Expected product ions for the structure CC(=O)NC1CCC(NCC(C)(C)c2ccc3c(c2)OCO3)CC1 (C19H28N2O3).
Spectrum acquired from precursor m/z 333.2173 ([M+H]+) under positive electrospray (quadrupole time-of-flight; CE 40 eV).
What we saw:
[79.0545, 2][C6H7+]  [81.0705, 13][C6H9+]  [91.0548, 11][C7H7+]  [98.0972, 11][C6H12N+]  [119.0863, 19][C9H11+]  [121.0289, 3][C7H5O2+]  [135.0451, 100]  [140.1079, 23][C8H14NO+]  [147.0815, 28][C10H11O+]  [149.0609, 10][C9H9O2+]  [157.1344, 5][C8H17N2O+]  [169.1340, 5][C9H17N2O+]  [177.0918, 48][C11H13O2+]
